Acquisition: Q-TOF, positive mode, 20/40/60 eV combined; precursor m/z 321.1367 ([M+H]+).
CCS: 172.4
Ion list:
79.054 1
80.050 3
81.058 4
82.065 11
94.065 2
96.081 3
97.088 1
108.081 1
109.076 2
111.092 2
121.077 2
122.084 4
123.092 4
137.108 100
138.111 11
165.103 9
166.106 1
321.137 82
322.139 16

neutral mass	320.1285
precursor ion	C15H18FN4O3+
formula	C15H17FN4O3
smiles	C(C)(C(=O)Nc1ccc(F)cc1[N+](=O)[O-])c1c(C)nn(C)c1C
